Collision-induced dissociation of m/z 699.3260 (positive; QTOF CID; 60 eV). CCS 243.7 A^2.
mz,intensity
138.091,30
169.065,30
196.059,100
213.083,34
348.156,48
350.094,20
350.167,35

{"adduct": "[2M+H]+", "formula": "C18H21F2N3O2", "smiles": "CCC(NC(=O)N1CCc2c(F)ccc(F)c2C1)c1c(C)noc1C", "name": "N-[1-(3,5-dimethyl-1,2-oxazol-4-yl)propyl]-5,8-difluoro-1,2,3,4-tetrahydroisoquinoline-2-carboxamide"}
